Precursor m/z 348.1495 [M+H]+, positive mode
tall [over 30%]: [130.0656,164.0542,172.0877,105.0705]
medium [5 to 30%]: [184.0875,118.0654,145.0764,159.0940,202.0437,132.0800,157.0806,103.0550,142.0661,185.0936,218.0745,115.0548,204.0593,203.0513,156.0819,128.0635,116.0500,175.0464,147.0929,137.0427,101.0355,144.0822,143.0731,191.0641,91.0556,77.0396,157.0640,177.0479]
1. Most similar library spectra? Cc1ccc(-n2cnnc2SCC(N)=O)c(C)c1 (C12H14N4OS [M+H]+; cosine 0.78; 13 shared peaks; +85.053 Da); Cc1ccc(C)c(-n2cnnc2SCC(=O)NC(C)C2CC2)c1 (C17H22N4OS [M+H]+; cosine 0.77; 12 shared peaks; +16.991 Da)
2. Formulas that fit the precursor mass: C16H21N5O2S (+1.8 ppm), C8H17F4N9O2 (-5.5 ppm), C11H27FN3O4PS (-6.2 ppm), C13H25N5O2S2 (-7.9 ppm); 65 CHNOPSFCl formulas within 10 ppm
3. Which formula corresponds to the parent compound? C16H21N5O2S
4. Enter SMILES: CCCNC(=O)NC(=O)CSc1nncn1-c1ccc(C)cc1C
5. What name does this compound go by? 1-(2-{[4-(2,4-dimethylphenyl)-4H-1,2,4-triazol-3-yl]sulfanyl}acetyl)-3-propylurea
6. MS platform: Bruker timsTOF Pro 2
7. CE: 60 eV
8. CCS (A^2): 270.7
